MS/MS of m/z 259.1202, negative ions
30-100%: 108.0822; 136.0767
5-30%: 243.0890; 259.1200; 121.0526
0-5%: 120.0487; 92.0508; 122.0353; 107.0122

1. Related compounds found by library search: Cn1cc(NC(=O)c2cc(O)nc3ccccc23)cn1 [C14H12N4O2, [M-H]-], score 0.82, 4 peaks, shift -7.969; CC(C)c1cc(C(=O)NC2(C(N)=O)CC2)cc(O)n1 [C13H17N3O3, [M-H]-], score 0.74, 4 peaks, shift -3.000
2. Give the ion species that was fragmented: [M-H]-
3. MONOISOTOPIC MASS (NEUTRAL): 260.1273
4. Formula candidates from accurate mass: C13H16N4O2 (+0.6 ppm), C10H17FN4O3 (-3.8 ppm), C8H17ClN8 (+3.9 ppm), C12H20O6 (+5.7 ppm); 12 CHNOPSFCl formulas within 10 ppm
5. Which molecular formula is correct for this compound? C13H16N4O2
6. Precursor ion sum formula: C13H15N4O2-
7. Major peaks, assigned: 243.0890 C12H11N4O2-, 136.0767 C8H10NO-, 108.0822 C7H10N-
8. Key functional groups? amide; pyridine; pyrazole
9. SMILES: CC(C)c1cc(C(=O)Nc2ccnn2C)cc(=O)[nH]1
10. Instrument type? Bruker timsTOF Pro 2
11. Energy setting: 40 eV
12. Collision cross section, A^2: 166.2
